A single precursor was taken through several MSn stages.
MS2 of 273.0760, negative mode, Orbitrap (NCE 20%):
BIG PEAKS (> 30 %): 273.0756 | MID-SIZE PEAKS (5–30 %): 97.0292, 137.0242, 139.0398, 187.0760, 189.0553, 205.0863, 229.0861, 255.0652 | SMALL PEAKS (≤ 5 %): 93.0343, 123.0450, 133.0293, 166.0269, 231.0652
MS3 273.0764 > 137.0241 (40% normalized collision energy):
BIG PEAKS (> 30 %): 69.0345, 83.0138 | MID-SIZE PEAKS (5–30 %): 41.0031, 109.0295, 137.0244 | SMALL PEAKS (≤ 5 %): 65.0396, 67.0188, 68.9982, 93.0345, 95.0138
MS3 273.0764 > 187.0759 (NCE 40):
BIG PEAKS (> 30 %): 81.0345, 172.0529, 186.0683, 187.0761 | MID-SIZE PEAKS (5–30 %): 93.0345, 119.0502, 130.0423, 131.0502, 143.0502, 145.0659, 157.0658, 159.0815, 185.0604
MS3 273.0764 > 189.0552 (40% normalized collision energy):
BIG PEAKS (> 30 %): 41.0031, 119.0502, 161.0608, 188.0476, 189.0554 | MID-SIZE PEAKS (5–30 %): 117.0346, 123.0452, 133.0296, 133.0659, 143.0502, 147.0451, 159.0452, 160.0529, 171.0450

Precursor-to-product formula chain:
C15H13O5- -(C8H8O2)-> C7H5O3-
C15H13O5- -(C3H2O3)-> C12H11O2-
1. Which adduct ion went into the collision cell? [M-H]-
2. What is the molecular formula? C15H14O5
3. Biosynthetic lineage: Shikimates and Phenylpropanoids > Flavonoids > Flavan-3-ols
4. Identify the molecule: (+)-Afzelechin
5. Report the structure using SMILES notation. Oc1ccc(C2Oc3cc(O)cc(O)c3CC2O)cc1
6. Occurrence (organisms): Prunus persica, Cassia fistula, Camellia sinensis, Corymbia calophylla, among others
